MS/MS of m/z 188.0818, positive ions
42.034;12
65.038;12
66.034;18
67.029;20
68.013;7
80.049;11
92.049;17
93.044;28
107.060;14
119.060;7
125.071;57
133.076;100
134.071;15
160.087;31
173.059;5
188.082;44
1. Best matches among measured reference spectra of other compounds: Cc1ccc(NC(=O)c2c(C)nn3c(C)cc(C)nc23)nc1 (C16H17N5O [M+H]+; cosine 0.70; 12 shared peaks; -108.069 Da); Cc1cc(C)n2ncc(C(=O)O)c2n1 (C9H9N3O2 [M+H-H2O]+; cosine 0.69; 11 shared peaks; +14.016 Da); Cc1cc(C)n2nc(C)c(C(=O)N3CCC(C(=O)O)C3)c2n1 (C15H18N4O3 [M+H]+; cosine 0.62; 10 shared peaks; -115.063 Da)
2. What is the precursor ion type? [M+H-H2O]+
3. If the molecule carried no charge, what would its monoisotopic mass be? 205.0851
4. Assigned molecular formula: C10H11N3O2
5. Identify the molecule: 2,5,7-trimethylpyrazolo[1,5-a]pyrimidine-3-carboxylic acid
6. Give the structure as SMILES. Cc1cc(C)n2nc(C)c(C(=O)O)c2n1
7. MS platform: Orbitrap ID-X
8. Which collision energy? NCE 45%
